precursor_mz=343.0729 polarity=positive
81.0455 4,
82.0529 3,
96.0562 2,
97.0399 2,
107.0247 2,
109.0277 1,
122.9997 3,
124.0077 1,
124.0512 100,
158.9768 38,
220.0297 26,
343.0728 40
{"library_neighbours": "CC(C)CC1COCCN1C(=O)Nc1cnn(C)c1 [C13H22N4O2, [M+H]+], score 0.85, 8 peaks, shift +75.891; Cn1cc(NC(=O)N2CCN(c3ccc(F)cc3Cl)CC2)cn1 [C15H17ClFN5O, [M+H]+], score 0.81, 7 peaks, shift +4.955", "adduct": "[M+H]+", "formula": "C14H16Cl2N4O2", "precursor_ion": "C14H17Cl2N4O2+", "fragments": "220.0297 C9H12Cl2NO+; 158.9768 C7H5Cl2+; 124.0512 C5H6N3O+; 122.9997 C7H4Cl+; 81.0455 C4H5N2+", "groups": "alcohol, urea, benzene ring, pyrazole, aryl chloride", "smiles": "Cn1cc(NC(=O)N(CCO)Cc2ccc(Cl)c(Cl)c2)cn1", "instrument": "Bruker timsTOF Pro 2", "collision_energy": "20/40/60 eV combined", "ccs": "186.1"}
